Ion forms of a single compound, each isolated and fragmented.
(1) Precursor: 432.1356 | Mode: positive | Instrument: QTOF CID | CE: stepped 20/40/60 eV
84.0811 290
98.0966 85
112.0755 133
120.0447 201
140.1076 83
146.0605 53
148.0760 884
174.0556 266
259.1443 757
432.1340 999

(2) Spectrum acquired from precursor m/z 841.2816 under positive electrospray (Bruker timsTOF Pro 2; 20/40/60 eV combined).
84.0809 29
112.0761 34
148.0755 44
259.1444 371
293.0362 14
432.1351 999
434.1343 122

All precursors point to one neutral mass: 409.1464 from 432.1356 as [M+Na]+; 409.1462 from 841.2816 as [2M+Na]+.
Which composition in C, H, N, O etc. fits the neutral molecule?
C22H23N3O3S
Which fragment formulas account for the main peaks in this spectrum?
from the [2M+Na]+ precursor, 432.1351 C22H23N3NaO3S+; 259.1444 C15H19N2O2+; 148.0755 C9H10NO+; 112.0761 C6H10NO+
Deduced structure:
O=C(C1CN(Cc2cc(-c3cccs3)on2)c2ccccc2O1)N1CCCCC1
